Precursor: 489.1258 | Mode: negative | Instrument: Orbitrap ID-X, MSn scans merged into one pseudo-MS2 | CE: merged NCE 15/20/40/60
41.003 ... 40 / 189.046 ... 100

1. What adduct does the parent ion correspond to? [M+HCOO]-
2. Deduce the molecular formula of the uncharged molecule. C21H21FN4O4S
3. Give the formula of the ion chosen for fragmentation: C22H22FN4O6S-
4. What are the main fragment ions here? 41.003 C2HO-
5. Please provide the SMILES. CN(C)S(=O)(=O)c1ccc(C(=O)NCCOc2ccc(-c3ccc(F)cc3)nn2)cc1
